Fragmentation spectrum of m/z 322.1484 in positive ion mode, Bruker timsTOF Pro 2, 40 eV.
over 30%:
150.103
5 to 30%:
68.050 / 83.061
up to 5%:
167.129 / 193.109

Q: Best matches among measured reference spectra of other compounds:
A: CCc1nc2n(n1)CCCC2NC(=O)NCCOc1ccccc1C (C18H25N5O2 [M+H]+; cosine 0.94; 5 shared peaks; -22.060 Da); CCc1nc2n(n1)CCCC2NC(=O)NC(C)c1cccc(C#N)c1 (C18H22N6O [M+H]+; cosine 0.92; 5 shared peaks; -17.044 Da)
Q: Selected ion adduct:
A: [M+H]+
Q: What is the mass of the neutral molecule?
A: 321.1401
Q: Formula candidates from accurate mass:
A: C7H19ClF3N9 (+2.2 ppm), C15H17F2N5O (+3.1 ppm), C16H26Cl2FN (-4.7 ppm), C14H27NO3S2 (-6.6 ppm); 30 CHNOPSFCl formulas within 10 ppm
Q: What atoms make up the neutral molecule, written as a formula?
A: C15H17F2N5O
Q: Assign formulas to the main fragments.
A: 150.103 C8H12N3+, 83.061 C4H7N2+, 68.050 C4H6N+
Q: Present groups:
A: urea, benzene ring, aryl fluoride
Q: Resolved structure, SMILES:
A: CCc1nc2n(n1)CCCC2NC(=O)Nc1cccc(F)c1F
